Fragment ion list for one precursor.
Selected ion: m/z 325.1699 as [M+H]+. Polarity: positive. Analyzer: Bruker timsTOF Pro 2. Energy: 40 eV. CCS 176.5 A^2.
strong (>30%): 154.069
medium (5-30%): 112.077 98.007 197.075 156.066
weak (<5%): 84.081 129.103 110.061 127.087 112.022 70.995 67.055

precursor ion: C15H25N4O2S+
fragments: 154.069 C8H12NS+, 112.077 C6H10NO+, 98.007 C4H4NS+
formula: C15H24N4O2S
rdbe: 6
smiles: CC(C)(C)c1nc(CNC(=O)N2CCC(C(N)=O)CC2)cs1
name: N1-[(2-tert-butyl-1,3-thiazol-4-yl)methyl]piperidine-1,4-dicarboxamide
